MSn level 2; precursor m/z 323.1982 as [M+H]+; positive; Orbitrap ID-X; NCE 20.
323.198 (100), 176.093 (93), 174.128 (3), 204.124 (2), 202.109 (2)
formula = C18H22N6
fragments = 176.093 C8H10N5+, 174.128 C12H16N+
groups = tertiary amine, benzene ring, piperazine, imidazole, pyrimidine
smiles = Cn1cnc2c(N3CCN(CCc4ccccc4)CC3)ncnc21
